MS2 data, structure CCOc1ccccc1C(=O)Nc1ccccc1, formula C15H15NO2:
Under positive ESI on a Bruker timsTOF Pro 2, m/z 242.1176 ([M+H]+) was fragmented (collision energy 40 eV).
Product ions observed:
77.039:12 91.055:8 93.034:23 94.065:9 103.055:16 121.029:100 121.066:16 131.050:15
CCS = 153.0
